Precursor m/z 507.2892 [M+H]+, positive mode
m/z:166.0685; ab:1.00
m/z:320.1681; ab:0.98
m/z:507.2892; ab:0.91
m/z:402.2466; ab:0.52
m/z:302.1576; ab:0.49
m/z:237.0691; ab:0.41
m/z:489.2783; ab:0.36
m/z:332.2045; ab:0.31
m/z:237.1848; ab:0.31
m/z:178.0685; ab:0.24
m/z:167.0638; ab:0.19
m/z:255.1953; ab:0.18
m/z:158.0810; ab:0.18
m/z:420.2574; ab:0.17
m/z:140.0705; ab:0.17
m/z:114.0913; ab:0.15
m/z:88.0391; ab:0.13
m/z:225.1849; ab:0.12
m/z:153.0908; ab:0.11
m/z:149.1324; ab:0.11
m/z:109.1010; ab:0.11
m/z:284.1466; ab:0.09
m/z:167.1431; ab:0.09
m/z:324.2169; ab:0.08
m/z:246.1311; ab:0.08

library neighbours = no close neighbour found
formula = C27H42N2O5S
fragments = 489.2783 C27H41N2O4S+, 324.2169 C18H30NO4+
class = Macrolides and analogues / Epothilones and analogues
name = Ixabepilone
smiles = CC(=Cc1csc(C)n1)C1CC2OC2(C)CCCC(C)C(O)C(C)C(=O)C(C)(C)C(O)CC(=O)N1
instrument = Orbitrap ID-X
collision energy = 20% (normalized)
